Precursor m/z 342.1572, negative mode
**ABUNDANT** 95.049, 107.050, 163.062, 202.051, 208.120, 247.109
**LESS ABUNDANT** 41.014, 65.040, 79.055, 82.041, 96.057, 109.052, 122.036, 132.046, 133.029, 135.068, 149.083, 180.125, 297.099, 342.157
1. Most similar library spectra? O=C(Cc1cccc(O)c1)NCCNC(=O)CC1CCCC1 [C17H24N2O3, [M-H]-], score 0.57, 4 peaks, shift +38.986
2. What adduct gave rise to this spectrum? [M-H]-
3. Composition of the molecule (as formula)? C17H21N5O3
4. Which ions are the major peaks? 247.109 C13H15N2O3-, 208.120 C9H14N5O-, 202.051 C11H8NO3-, 163.062 C7H7N4O-, 135.068 C6H7N4-, 133.029 C8H5O2-, 107.050 C7H7O-, 95.049 C4H5N3-
5. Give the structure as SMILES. Cc1nnc2n1CC(C(=O)N(C)C)N(C(=O)Cc1cccc(O)c1)C2
6. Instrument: Orbitrap ID-X, MSn scans merged into one pseudo-MS2
7. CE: stepped or merged NCE 20/30/40/60
